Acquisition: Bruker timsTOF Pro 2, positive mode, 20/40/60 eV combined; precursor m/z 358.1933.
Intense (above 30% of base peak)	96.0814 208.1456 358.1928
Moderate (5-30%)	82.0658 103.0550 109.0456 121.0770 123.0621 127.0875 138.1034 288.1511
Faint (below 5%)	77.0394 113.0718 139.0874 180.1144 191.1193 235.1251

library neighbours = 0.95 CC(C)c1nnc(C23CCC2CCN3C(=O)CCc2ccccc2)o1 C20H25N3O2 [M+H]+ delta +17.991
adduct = [M+H]+
formula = C20H24FN3O2
groups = amide; benzene ring; pyrrolidine; aryl fluoride
smiles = CC(C)c1nnc(C23CCC2CCN3C(=O)CCc2ccc(F)cc2)o1
